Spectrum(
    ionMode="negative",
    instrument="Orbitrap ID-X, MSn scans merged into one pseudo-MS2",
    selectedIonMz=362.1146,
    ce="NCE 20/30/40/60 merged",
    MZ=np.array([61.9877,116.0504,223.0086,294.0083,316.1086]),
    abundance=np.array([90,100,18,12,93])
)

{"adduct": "[M+HCOO]-", "formula": "C19H15N3O2", "rdbe": "14"}
